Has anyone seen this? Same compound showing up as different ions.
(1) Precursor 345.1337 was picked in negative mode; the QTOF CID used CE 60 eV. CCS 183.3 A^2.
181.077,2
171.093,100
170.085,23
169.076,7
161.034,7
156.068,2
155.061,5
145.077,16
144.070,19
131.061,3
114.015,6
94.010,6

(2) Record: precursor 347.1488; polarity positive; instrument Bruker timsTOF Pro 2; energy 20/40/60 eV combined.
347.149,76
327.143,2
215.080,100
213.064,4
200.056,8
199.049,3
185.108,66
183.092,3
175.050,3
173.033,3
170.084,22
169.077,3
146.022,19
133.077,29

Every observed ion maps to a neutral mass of 346.1410 from 345.1337 as [M-H]-, 346.1415 from 347.1488 as [M+H]+.
{"formula": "C18H17F3N4", "fragments": "from the [M-H]- precursor, 171.093 C11H11N2-; 170.085 C11H10N2-; 169.076 C11H9N2-; 145.077 C9H9N2-; 144.070 C9H8N2-", "smiles": "FC(F)(F)c1ccc(N2CCCC2c2nc3cc(C)ccc3[nH]2)nc1"}
